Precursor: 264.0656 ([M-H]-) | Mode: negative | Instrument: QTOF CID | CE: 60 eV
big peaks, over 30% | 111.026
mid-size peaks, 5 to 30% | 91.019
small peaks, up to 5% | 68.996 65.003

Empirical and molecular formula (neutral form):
C11H11F4NO2
Fragmentation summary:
111.026 C6H4FO-, 91.019 C6H3O-, 65.003 C4HO-
What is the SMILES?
C(F)(F)(F)CNC(=O)C(C)Oc1ccccc1F
